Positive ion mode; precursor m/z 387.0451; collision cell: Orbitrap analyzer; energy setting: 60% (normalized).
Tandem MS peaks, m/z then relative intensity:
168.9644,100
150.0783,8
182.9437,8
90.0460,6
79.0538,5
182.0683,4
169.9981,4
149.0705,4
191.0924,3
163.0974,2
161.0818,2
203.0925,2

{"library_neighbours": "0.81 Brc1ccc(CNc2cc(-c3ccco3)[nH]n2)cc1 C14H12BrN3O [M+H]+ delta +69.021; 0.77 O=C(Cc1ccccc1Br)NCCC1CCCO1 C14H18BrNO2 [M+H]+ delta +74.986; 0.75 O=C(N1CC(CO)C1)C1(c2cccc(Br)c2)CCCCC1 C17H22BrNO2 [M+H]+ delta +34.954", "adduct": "[M+H]+", "formula": "C17H15BrN4O2", "fragments": "182.9437 C7H4BrO+, 168.9644 C7H6Br+, 90.0460 C7H6+, 79.0538 C6H7+", "smiles": "O=C(Cn1c2c(c(=O)n3ncnc13)CCCC2)c1ccc(Br)cc1"}
